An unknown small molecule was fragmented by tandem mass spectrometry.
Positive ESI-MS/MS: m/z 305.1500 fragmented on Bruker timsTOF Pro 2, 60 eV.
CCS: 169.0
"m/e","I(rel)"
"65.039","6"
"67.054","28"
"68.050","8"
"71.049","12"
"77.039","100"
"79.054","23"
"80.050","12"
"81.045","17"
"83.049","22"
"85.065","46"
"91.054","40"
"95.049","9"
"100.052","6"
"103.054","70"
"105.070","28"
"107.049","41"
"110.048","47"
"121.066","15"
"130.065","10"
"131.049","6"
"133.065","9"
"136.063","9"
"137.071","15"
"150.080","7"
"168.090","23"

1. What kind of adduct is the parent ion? [M+H]+
2. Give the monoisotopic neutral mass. 304.1423
3. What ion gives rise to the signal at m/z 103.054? C8H7+
4. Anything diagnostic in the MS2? 107.049 = hydroxybenzyl, 91.054 = benzyl/tropylium, 77.039 = phenyl
5. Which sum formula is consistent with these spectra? C16H20N2O4
6. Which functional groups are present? alcohol; benzene ring
7. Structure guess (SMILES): OCCc1ccc(OCc2nnc(C3CCCOC3)o2)cc1
8. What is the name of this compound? 2-(4-{[5-(oxan-3-yl)-1,3,4-oxadiazol-2-yl]methoxy}phenyl)ethan-1-ol
